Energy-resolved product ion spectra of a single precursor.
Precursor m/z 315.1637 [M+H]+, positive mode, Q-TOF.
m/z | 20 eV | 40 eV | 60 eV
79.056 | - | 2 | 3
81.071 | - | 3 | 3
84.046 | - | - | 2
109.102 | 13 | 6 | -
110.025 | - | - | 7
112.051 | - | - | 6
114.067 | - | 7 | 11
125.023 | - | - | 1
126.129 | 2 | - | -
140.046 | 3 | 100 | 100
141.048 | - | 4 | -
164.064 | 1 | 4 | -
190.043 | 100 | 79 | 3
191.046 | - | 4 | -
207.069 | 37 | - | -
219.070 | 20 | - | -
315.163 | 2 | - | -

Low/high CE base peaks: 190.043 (C6H6F2N3O2+) / 140.046 (C5H6N3O2+).
fragments: 219.070 C7H9F2N4O2+; 207.069 C6H9F2N4O2+; 190.043 C6H6F2N3O2+; 140.046 C5H6N3O2+; 114.067 C4H8N3O+; 109.102 C8H13+
formula: C14H20F2N4O2
smiles: Cn1nc(NC(=O)NCC2(C3CC3)CCC2)cc1OC(F)F
